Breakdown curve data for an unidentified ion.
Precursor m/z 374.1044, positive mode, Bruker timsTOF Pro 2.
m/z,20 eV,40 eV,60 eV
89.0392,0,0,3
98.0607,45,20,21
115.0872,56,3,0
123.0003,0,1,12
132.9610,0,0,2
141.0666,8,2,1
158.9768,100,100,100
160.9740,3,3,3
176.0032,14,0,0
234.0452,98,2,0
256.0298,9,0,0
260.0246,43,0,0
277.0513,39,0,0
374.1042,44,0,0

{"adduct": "[M+H]+", "fragments": "277.0513 C11H15Cl2N2O2+, 260.0246 C11H12Cl2NO2+, 234.0452 C10H14Cl2NO+, 176.0032 C7H8Cl2N+, 158.9768 C7H5Cl2+, 123.0003 C7H4Cl+, 115.0872 C5H11N2O+, 98.0607 C5H8NO+", "formula": "C16H21Cl2N3O3", "smiles": "CN1CC(NC(=O)N(CCCO)Cc2ccc(Cl)c(Cl)c2)CC1=O"}
